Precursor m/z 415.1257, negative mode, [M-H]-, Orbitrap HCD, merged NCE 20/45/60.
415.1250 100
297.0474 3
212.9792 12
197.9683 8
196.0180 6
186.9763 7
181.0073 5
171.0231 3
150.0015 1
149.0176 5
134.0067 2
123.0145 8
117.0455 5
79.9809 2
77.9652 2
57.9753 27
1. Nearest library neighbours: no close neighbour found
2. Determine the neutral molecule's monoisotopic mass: 416.1341
3. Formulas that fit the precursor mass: C17H28ClF2O5P (-0.3 ppm), C15H25ClN8S2 (-0.6 ppm), C20H18F6N2O (+1.5 ppm), C12H20N10O5S (-2.2 ppm), C20H24N4O2S2 (-2.6 ppm); 100 CHNOPSFCl formulas within 5 ppm
4. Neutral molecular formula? C20H24N4O2S2
5. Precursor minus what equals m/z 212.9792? C13H18N2
6. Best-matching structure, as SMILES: NS(=O)(=O)c1ccc(NC(=S)N2CCN(CC=Cc3ccccc3)CC2)cc1
